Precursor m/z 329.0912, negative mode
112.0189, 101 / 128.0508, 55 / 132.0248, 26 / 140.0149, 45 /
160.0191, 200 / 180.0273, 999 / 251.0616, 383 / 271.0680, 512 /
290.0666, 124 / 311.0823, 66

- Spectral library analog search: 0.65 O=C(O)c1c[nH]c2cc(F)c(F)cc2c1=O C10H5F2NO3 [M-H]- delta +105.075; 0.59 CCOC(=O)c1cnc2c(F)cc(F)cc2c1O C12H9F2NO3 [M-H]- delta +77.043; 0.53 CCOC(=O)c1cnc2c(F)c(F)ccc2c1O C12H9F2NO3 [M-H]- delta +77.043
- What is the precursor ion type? [M-H]-
- Which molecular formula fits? C18H13F3N2O
- Structural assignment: Cc1ccc(C(F)(F)F)cc1NC(=O)c1ccc2ncccc2c1
- Known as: N-[2-methyl-5-(trifluoromethyl)phenyl]quinoline-6-carboxamide
- Instrument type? Bruker timsTOF Pro 2
- Collision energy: 60 eV
- CCS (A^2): 175.0
